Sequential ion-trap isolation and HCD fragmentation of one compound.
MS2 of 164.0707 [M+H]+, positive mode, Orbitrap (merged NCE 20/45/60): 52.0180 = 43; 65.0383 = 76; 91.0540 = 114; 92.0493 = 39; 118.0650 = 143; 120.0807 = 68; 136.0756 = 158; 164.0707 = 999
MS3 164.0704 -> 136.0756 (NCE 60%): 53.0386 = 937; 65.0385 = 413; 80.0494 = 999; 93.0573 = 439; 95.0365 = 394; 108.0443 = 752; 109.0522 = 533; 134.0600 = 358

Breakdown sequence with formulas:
C9H10NO2+ -(CO)-> C8H10NO+
Best-fit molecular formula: C9H9NO2
Structure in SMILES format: O=C(O)c1cncc(C2CC2)c1
Compound: 5-cyclopropylnicotinic acid
